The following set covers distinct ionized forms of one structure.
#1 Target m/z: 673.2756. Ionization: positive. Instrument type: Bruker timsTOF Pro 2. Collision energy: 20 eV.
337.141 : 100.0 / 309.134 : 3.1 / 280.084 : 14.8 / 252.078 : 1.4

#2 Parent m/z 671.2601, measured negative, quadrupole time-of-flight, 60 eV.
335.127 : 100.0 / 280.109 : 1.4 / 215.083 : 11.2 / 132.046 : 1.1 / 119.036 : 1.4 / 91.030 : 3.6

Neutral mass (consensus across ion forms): 336.1342 from 673.2756 as [2M+H]+, 336.1337 from 671.2601 as [2M-H]-
formula	C17H16N6O2
fragments	from the [2M+H]+ precursor, 337.141 C17H17N6O2+; 280.084 C14H10N5O2+
smiles	c1(C)ccc(C(=O)NC2CC2)cc1NC(=O)c1cnc2[nH]nnc2c1
